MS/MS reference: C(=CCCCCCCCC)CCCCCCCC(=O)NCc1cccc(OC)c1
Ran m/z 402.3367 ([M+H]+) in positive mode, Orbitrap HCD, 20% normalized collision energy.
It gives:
{"ms2": [[121.0641, 533], [138.0907, 157], [402.3363, 1000]]}
